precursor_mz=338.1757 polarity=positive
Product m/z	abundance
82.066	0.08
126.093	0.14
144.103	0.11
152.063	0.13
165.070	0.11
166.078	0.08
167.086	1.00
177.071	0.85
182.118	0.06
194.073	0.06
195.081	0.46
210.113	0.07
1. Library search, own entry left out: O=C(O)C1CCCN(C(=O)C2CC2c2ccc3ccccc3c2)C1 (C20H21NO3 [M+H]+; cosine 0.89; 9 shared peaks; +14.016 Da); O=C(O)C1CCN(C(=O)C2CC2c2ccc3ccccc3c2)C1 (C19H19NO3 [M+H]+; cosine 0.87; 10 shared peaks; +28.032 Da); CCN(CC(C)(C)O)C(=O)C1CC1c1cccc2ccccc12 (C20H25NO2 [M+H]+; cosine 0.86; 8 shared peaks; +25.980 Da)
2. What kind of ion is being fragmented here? [M+H]+
3. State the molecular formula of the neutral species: C21H23NO3
4. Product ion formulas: 195.081 C14H11O+, 177.071 C14H9+, 167.086 C13H11+
5. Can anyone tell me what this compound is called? rac-2-[(3R,4R)-4-methyl-1-[2-(naphthalen-2-yl)cyclopropanecarbonyl]pyrrolidin-3-yl]acetic acid
6. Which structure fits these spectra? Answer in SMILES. CC1CN(C(=O)C2CC2c2ccc3ccccc3c2)CC1CC(=O)O
7. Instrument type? Bruker timsTOF Pro 2
8. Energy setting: 40 eV
9. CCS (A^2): 187.5
